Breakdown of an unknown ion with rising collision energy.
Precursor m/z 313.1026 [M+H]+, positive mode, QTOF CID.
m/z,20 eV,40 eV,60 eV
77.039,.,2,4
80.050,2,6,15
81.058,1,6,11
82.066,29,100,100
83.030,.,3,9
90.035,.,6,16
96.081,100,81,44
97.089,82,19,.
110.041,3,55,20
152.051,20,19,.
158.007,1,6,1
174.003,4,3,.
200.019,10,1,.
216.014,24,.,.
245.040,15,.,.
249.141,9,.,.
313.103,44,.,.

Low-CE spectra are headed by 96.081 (C6H10N+); high-CE spectra are headed by 82.066 (C5H8N+).
formula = C14H17FN2O3S
smiles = C12CCCN(S(=O)(=O)c3ccc(F)c(NC(C)=O)c3)C1C2
